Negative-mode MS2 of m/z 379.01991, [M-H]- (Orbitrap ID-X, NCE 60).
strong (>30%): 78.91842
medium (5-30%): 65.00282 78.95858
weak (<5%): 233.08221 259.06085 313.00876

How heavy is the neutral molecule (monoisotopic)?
380.0273
Which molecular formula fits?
C18H13BrN4O
Loss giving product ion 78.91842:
C18H12N4O
Assigned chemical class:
Organoheterocyclic compounds > Diazanaphthalenes > Benzodiazines
Substructures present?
amide; aniline nitrogen; benzene ring; pyrimidine; aryl bromide; alkyne
Enter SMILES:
CC#CC(=O)Nc1ccc2ncnc(Nc3cccc(Br)c3)c2c1
